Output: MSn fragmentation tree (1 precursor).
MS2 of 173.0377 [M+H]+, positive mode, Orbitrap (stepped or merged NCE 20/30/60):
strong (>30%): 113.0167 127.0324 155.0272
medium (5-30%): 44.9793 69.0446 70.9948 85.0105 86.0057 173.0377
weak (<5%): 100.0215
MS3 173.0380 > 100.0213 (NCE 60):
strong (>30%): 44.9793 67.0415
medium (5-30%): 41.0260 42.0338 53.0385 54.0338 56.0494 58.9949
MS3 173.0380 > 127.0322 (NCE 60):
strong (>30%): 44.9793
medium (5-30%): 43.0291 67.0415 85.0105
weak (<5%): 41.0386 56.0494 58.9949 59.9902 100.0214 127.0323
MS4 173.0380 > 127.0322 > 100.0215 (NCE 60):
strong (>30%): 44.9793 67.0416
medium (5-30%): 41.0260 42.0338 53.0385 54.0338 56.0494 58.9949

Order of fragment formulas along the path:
C6H9N2O2S+ -(C2H3NO2)-> C4H6NS+
C6H9N2O2S+ -(CH2O2)-> C5H7N2S+ -(CHN)-> C4H6NS+
Top-ranked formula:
C6H8N2O2S
Report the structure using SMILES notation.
Nc1nc(CCC(=O)O)cs1
